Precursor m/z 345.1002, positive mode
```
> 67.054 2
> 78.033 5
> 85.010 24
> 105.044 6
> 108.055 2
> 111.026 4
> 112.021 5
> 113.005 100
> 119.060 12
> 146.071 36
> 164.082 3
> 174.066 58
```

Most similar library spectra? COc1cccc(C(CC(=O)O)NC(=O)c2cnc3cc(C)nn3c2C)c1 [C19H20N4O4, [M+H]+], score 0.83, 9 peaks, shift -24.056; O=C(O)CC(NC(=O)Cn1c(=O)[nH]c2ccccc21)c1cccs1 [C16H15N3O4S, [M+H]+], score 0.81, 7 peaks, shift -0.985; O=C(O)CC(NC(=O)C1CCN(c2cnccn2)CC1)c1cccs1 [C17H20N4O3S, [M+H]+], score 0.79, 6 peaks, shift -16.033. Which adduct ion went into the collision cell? [M+H]+. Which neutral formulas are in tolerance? C10H17N8O2PS (-1.0 ppm), C10H21ClN4O5S (+2.3 ppm), C14H21ClF3O2P (+2.7 ppm), C16H16N4O3S (-4.0 ppm); 47 CHNOPSFCl formulas within 5 ppm. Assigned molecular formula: C16H16N4O3S. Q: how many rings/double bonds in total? 11. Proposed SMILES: Cc1cc2ncc(C(=O)NC(CC(=O)O)c3cccs3)c(C)n2n1. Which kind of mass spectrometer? Orbitrap ID-X. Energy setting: 60% (normalized).
